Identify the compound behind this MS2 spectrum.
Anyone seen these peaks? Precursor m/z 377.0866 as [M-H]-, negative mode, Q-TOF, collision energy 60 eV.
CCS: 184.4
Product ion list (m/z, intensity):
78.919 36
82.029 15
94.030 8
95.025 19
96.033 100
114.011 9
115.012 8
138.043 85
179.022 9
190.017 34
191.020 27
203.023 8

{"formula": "C18H23BrN2O2", "groups": "amide; benzene ring; aryl bromide", "smiles": "CC(C)CC(C)(NC(=O)Cc1cc(C)on1)c1cccc(Br)c1"}
